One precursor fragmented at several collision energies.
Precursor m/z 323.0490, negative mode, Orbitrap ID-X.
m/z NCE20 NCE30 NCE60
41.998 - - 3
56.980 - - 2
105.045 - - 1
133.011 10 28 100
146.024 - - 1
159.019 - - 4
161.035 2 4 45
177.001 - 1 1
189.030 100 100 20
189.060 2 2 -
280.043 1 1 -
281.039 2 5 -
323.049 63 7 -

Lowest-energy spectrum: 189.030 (C9H5N2O3-) on top. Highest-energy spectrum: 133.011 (C8H5S-) on top.
{"adduct": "[M-H]-", "fragments": "189.030 C9H5N2O3-, 161.035 C8H5N2O2-, 133.011 C8H5S-", "formula": "C17H12N2O3S", "smiles": "O=C1COc2ccc(NC(=O)c3cc4ccccc4s3)cc2N1", "name": "N-(3-oxo-3,4-dihydro-2H-1,4-benzoxazin-6-yl)-1-benzothiophene-2-carboxamide"}
